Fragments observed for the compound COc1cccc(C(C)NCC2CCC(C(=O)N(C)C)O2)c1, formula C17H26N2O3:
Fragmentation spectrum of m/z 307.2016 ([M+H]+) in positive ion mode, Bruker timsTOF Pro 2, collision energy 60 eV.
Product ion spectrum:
72.045 26 C3H6NO+
77.039 90 C6H5+
79.054 79 C6H7+
91.054 35 C7H7+
103.054 85 C8H7+
105.070 100 C8H9+
120.057 33 C8H8O+
135.081 31 C9H11O+
CCS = 174.6
